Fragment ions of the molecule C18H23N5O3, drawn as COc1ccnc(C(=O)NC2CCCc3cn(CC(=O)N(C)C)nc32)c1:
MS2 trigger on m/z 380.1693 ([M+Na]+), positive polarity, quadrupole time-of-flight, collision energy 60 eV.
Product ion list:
tall (above 30% of base peak):
133.0776 / 228.1108
medium (5-30%):
79.0567 / 86.0602 / 93.0204 / 106.0638 / 106.0669 / 109.0528 / 132.0440 / 135.0902 / 136.0868 / 146.0655 / 206.1290 / 206.1447 / 207.1369 / 225.0819 / 228.1061
short (below 5%):
134.0745
